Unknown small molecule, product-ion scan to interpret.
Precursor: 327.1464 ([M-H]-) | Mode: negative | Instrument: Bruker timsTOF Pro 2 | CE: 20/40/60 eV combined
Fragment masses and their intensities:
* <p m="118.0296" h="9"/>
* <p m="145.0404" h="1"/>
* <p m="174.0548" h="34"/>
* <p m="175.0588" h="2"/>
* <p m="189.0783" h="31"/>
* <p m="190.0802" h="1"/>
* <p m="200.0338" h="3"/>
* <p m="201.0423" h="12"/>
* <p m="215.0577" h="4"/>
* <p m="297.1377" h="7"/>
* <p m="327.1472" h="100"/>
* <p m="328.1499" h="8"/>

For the [M-H]- case the neutral comes to 327.1464 + 1.0073 = 328.1537 Da.
Candidates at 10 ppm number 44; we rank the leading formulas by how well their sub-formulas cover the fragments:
C17H20N4O3 +0.4 ppm, 91%
C12H21ClN8O +3.0 ppm, 89%
C15H25N2O4P -4.6 ppm, 88%
C10H20N10OS -1.7 ppm, 86%
C15H19F3N4O +7.9 ppm, 85%
C17H20N4O3 was retained as the molecular formula: +0.4 ppm, RDBE 10, best fragment agreement.
Assign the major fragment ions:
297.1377 C16H17N4O2-, loss of formaldehyde (CH2O)
215.0577 C10H7N4O2-, loss of C7H12O
201.0423 C9H5N4O2-, loss of C8H14O
189.0783 C9H9N4O-, loss of C8H10O2
118.0296 C7H4NO-, loss of C10H15N3O2
Pieces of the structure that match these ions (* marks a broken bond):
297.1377 *c1ccccc1-c1nnc(NC(=O)C2CCOC2C(=C)C)[nH]1
215.0577 *C(=O)Nc1nnc(-c2ccccc2OC)[nH]1
201.0423 *Oc1ccccc1-c1nnc(NC(*)=O)[nH]1
189.0783 *Nc1nnc(-c2ccccc2OC)[nH]1
So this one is rac-(2R,3S)-N-[5-(2-methoxyphenyl)-4H-1,2,4-triazol-3-yl]-2-(prop-1-en-2-yl)oxolane-3-carboxamide, C17H20N4O3, with SMILES C=C(C)C1OCCC1C(=O)Nc1nnc(-c2ccccc2OC)[nH]1.
Heads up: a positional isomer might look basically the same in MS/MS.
